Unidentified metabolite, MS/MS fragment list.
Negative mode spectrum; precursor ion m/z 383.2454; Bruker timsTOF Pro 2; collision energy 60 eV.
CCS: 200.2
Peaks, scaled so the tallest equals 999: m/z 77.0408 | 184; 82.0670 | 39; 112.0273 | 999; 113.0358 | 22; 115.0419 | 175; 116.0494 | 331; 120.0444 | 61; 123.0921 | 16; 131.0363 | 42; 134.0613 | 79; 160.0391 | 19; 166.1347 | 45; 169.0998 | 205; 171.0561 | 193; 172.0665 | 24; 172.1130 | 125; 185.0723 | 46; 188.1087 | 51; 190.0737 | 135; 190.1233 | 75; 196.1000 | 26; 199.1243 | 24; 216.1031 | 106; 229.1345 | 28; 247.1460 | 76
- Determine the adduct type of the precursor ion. [M-H]-
- Neutral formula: C22H32N4O2
- Any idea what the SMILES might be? CCC(C)C(NC(=O)c1ccccc1)C(=O)N(C)Cc1cc(C(C)(C)C)[nH]n1
